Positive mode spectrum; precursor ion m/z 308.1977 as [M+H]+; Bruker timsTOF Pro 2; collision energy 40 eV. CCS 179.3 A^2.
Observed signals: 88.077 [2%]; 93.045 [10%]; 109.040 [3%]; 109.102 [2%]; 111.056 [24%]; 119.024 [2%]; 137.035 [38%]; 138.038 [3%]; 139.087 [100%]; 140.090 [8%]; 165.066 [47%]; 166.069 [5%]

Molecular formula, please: C16H25N3O3. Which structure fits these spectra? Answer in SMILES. CCn1cccc(NC(=O)NC2CC(C)(C)OC2(C)C)c1=O.
